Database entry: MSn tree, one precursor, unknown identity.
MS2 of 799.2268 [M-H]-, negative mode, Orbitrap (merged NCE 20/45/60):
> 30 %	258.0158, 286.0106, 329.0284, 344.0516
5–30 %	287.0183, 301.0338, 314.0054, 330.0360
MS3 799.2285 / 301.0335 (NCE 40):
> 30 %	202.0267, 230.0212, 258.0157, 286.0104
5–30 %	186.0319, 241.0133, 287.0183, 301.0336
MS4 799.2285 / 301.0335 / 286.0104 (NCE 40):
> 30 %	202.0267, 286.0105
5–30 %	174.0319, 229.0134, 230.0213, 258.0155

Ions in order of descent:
C35H43O21-, minus C20H34O14 gives C15H9O7-, minus CH3 gives C14H6O7-
FORMULA	C35H44O21
SMILES	COc1cc(-c2oc3cc(O)c(OC)c(O)c3c(=O)c2OC2OC(COC3OC(C)C(O)C(O)C3O)C(O)C(O)C2OC2OC(C)C(O)C(O)C2O)ccc1O
